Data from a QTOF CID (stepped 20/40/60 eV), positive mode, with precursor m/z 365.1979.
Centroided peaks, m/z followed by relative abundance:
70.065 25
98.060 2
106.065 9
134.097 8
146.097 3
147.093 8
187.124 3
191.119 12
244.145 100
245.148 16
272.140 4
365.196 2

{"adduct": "[M+H]+", "neutral_mass": "364.1899", "fragments": "244.145 C14H18N3O+; 191.119 C11H15N2O+; 147.093 C9H11N2+; 134.097 C9H12N+; 70.065 C4H8N+", "formula": "C21H24N4O2", "rdbe": "12", "groups": "amide; secondary amine; benzene ring", "smiles": "c1cccc(NC(=O)C(C)(C)NCc2nc(-c3ccc(CC)cc3)no2)c1"}
